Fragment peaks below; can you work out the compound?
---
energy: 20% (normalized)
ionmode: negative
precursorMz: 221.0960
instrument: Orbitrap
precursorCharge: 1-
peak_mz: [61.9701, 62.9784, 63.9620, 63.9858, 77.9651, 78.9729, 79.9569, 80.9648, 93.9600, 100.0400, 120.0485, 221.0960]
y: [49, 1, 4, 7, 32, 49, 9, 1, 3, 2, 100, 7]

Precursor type [M-H]-; M(neutral) = 221.0960 + 1.0073 = 222.1033 Da.
5 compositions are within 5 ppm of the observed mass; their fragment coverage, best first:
C8H18N2O3S -2.4 ppm, 100%
C11H14F4 +0.5 ppm, 0%
C9H11FN6 +1.6 ppm, 0%
C10H19ClO3 +4.5 ppm, 0%
A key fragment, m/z 120.0485, matches C4H10NOS- derived from C8H18N2O3S and has no counterpart in C11H14F4.
best_formula=C8H18N2O3S ppm_error=-2.4 rdbe=1
Annotated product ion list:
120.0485 C4H10NOS-, loss of C4H7NO2
79.9569 O3S-, loss of C8H17N2
63.9858 H2NOS-, loss of C8H15NO2
61.9701 NOS-, loss of C8H17NO2
Structural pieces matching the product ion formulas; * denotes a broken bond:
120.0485 *S(=N)(=O)CCCC
Predicted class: Carboxylic acids and derivatives / Amino acids, peptides, and analogues
Hit: l-buthionine sulfoximine, C8H18N2O3S, CCCCS(=N)(=O)CCC(N)C(=O)O
